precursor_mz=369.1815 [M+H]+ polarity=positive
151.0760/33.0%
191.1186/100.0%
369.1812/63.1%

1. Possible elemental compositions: C21H24N2O4 (+1.7 ppm), C11H23ClF2N10 (-5.8 ppm), C14H29FN4O2S2 (+7.1 ppm); 70 CHNOPSFCl formulas within 10 ppm
2. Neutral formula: C21H24N2O4
3. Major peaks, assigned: 191.1186 C11H15N2O+, 151.0760 C9H11O2+
4. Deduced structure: COc1ccc(CC(=O)Nc2ccc(N3CCCC3=O)c(C)c2)c(OC)c1
5. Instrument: Bruker timsTOF Pro 2
6. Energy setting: 20 eV
7. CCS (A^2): 199.8
